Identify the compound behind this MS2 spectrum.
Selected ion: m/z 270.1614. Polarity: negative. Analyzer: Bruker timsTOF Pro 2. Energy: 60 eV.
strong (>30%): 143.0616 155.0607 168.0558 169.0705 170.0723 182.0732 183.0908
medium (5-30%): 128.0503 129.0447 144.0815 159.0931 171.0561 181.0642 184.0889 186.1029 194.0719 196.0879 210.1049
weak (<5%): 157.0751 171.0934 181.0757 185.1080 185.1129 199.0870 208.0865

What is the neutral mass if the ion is [M-H]-? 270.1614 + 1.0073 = 271.1687 Da.
Q: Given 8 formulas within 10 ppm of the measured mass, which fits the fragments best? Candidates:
C8H23ClFN7 -0.3 ppm, 22%
C16H21N3O +0.8 ppm, 92%
C14H26NO2P -5.3 ppm, 51%
C15H26ClNO -6.0 ppm, 50%
C9H18FN9 +6.5 ppm, 82%
The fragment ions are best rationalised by C16H21N3O (delta +0.8 ppm, RDBE 8).
Fragment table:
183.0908 C12H11N2-, loss of C4H9NO
182.0732 C11H8N3-, loss of C5H12O
170.0723 C10H8N3-, loss of C6H12O
168.0558 C10H6N3-, loss of C6H14O
155.0607 C10H7N2-, loss of C6H13NO
Annotation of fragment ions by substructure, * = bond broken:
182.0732 *c1ccc2ncnc(NC3(*)CC3)c2c1
Final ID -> CC(C)c1ccc2ncnc(NC3(C(C)O)CC3)c2c1 | C16H21N3O
